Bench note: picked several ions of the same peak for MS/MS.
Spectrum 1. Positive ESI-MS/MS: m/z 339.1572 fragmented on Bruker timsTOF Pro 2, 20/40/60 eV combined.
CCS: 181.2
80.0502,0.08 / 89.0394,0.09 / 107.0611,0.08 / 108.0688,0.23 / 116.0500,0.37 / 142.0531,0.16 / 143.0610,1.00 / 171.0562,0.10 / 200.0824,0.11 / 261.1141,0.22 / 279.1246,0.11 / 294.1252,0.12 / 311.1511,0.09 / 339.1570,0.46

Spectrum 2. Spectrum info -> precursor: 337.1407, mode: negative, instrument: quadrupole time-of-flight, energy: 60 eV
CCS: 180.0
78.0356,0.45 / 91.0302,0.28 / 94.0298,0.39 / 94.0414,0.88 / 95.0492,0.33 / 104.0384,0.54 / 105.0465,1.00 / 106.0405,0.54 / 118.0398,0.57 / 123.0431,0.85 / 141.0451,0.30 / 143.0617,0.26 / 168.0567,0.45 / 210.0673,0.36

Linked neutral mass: 338.1499 from 339.1572 as [M+H]+; 338.1480 from 337.1407 as [M-H]-
formula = C17H18N6O2
fragments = from the [M-H]- precursor, 118.0398 C6H4N3-; 106.0405 C5H4N3-; 105.0465 C6H5N2-; 104.0384 C6H4N2-; 94.0414 C4H4N3-
smiles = COC1CN(C(=O)c2cc(-n3cccc3)ccn2)CC1c1c[nH]nn1
